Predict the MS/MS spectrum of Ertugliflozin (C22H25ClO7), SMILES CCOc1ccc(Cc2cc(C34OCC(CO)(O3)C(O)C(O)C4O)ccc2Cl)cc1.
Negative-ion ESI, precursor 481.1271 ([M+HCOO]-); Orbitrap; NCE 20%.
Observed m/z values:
# | Product m/z | height
--- | --- | ---
1 | 44.9978 | 562
2 | 303.0783 | 647
3 | 435.1201 | 1000
